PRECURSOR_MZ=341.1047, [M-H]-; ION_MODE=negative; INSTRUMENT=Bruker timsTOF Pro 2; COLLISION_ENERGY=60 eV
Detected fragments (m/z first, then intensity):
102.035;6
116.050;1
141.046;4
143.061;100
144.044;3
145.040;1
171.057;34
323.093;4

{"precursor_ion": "C20H13N4O2-", "formula": "C20H14N4O2", "smiles": "O=C(Nc1cccc2cccnc12)c1ccc(-c2ccccn2)[nH]c1=O"}
